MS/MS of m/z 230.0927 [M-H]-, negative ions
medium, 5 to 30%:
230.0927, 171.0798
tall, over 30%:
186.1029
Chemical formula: C12H13N3O2. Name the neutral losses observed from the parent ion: CO2 (carbon dioxide) to 186.1029. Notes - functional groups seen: carboxylic acid, pyridine, pyrazole. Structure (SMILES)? Cc1nn(C)c2nc(C3CC3)cc(C(=O)O)c12. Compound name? 6-cyclopropyl-1,3-dimethyl-1H-pyrazolo[3,4-b]pyridine-4-carboxylic acid. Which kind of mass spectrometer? Orbitrap ID-X, MSn scans merged into one pseudo-MS2. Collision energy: stepped or merged NCE 20/30/40/60.
